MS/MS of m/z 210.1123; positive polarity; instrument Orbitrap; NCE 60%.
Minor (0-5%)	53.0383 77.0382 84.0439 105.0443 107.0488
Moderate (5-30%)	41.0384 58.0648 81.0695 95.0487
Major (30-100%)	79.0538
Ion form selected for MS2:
[M+H]+
Based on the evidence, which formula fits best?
C11H15NO3
Enter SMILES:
O=C(O)C1CC=CCC1C(=O)NC1CC1
